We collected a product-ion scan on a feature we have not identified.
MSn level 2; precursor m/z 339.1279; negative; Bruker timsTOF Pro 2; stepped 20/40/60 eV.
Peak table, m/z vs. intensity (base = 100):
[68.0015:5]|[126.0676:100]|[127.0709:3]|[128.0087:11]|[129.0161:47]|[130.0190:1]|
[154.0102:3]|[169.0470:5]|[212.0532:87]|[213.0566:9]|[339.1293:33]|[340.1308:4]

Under [M-H]-, neutral M equals 339.1279 + 1.0073 = 340.1352 Da.
Got 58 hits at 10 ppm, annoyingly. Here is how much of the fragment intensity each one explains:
C15H18F2N4O3 +1.4 ppm, 96%
C9H19F2N8O2P +4.4 ppm, 99%
C12H25ClN4O3S +4.7 ppm, 97%
C18H17FN4O2 +4.8 ppm, 97%
Peak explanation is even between C15H18F2N4O3 and C9H19F2N8O2P. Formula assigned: C15H18F2N4O3 (+1.4 ppm, RDBE 8).
So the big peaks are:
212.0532 C10H8F2NO2-, loss of C5H9N3O
129.0161 C6H3F2O-, loss of C9H14N4O2
126.0676 C5H8N3O-, loss of C10H9F2NO2
68.0015 C2N2O-, loss of C13H17F2N2O2
Assigned: N-(2-{5-[(dimethylamino)methyl]-1,2,4-oxadiazol-3-yl}propan-2-yl)-3,5-difluoro-4-hydroxybenzamide / C15H18F2N4O3 / CN(C)Cc1nc(C(C)(C)NC(=O)c2cc(F)c(O)c(F)c2)no1
Isomeric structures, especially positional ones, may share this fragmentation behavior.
